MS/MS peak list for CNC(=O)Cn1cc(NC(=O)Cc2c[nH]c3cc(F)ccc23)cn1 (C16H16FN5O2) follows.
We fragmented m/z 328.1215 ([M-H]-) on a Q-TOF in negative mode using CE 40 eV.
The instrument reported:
107.0133 10
122.0355 3 C5H4N3O-
126.0365 3
146.0418 92 C9H5FN-
148.0573 100 C9H7FN-
179.0572 4 C7H7N4O2-
Ion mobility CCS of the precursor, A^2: 177.8
